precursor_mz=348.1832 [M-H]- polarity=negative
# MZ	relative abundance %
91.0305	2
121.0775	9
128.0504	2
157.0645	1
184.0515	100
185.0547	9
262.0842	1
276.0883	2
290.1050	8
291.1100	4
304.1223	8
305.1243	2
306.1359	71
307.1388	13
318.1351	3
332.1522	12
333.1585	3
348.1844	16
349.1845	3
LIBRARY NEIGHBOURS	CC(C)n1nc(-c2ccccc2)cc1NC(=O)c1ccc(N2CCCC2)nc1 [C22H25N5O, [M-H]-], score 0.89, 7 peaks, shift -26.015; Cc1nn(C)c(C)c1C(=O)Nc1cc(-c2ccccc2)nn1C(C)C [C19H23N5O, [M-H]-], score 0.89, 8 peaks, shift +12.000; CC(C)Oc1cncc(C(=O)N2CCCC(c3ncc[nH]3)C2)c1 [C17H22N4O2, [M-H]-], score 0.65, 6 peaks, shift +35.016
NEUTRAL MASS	349.1903
FORMULA	C20H23N5O
FRAGMENTS	332.1522 C19H18N5O-; 306.1359 C17H16N5O-; 290.1050 C16H12N5O-; 184.0515 C10H6N3O-; 121.0775 C7H9N2-
GROUPS	amide; benzene ring; pyridine; pyrazole
SMILES	CC(C)n1nc(-c2ccccc2)cc1NC(=O)c1ccc(N(C)C)nc1
INSTRUMENT	Bruker timsTOF Pro 2
COLLISION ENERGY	40 eV
CCS	198.8
